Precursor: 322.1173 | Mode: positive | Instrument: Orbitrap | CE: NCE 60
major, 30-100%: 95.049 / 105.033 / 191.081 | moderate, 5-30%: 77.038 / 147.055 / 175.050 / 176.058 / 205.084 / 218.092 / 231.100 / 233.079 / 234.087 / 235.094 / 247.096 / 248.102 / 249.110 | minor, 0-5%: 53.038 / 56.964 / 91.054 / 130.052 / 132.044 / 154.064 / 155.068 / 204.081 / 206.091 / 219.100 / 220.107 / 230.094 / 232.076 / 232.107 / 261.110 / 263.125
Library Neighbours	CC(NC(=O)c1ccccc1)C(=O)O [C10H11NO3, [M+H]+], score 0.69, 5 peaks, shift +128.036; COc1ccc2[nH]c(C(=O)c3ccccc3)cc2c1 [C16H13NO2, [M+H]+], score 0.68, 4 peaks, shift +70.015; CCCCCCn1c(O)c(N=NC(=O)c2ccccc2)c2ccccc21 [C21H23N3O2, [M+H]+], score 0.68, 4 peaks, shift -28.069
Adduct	[M+H]+
Neutral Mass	321.1113
Candidate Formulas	C11H12FN9O2 (+0.7 ppm), C16H17F2N3S (-3.4 ppm), C16H14F3N3O (+3.5 ppm), C18H15N3O3 (-4.1 ppm); 27 CHNOPSFCl formulas within 5 ppm
Formula	C18H15N3O3
Fragments	191.081 C10H11N2O2+; 105.033 C7H5O+; 95.049 C6H7O+
